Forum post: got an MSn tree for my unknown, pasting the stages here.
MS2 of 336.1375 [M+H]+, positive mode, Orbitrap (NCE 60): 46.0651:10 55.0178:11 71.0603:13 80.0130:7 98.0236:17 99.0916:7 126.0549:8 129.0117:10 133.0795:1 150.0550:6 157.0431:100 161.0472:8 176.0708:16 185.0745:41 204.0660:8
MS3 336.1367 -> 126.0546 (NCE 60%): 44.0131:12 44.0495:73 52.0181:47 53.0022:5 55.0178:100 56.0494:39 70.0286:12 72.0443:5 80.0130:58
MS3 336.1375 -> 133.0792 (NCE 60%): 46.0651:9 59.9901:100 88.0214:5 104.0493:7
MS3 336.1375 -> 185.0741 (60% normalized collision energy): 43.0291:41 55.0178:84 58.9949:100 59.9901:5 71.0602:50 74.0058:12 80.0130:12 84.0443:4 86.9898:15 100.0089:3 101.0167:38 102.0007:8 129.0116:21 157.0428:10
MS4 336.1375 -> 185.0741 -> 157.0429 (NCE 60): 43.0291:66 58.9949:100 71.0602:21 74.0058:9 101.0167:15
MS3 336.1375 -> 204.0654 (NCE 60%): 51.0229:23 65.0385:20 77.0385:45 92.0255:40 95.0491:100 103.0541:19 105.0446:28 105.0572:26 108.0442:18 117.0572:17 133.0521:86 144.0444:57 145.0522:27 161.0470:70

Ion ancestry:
C16H22N3O3S+ -(C10H14N2OS)-> C6H8NO2+
C16H22N3O3S+ -(C11H9NO3)-> C5H13N2S+
C16H22N3O3S+ -(C8H9NO2)-> C8H13N2OS+ -(C2H4)-> C6H9N2OS+
C16H22N3O3S+ -(C5H12N2S)-> C11H10NO3+
1. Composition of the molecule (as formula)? C16H21N3O3S
2. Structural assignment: CCN=C1SC(C(=O)Nc2ccccc2OC)CC(=O)N1CC
3. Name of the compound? 3-ethyl-2-(ethylimino)-N-(2-methoxyphenyl)-4-oxo-1,3-thiazinane-6-carboxamide
